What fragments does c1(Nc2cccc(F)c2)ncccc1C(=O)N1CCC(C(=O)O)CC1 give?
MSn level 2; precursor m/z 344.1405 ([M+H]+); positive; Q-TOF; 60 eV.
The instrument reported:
{215.062, 1.00} [C12H8FN2O+] {214.055, 0.09} [C12H7FN2O+] {195.056, 0.06} {188.056, 0.11} [C10H8N2O2+] {187.068, 0.25} [C11H8FN2+] {186.059, 0.23} [C11H7FN2+] {167.061, 0.23} {166.054, 0.03} {160.056, 0.06} {140.050, 0.13} {133.045, 0.08} {121.040, 0.03} {95.030, 0.22} [C6H4F+] {78.035, 0.08} {75.024, 0.04} {74.016, 0.02}
Ion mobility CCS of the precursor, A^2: 182.3
